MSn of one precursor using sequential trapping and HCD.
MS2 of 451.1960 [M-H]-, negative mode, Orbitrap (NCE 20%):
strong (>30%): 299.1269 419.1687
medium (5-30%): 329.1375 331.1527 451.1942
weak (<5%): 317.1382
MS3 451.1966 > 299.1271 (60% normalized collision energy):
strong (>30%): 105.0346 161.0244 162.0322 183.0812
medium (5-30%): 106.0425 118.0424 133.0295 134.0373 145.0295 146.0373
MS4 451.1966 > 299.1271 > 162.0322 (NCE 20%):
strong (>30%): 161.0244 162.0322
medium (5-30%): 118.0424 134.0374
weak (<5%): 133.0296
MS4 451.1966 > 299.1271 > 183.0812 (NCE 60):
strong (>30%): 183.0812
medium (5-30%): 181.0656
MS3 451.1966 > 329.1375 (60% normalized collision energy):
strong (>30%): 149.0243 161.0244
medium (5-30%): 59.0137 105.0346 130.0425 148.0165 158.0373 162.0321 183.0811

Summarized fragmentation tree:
C23H31O9- -(C5H12O5)-> C18H19O4- -(C9H13O)-> C9H6O3-
C23H31O9- -(C4H10O4)-> C19H21O5-
Question: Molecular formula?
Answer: C23H32O9
Question: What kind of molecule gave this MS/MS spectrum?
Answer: Carbohydrates and carbohydrate conjugates
Question: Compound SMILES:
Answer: CCCC=CC=CCCc1cc(O)c(C2OC(CO)C(O)C(O)C2O)c(O)c1C(=O)OC
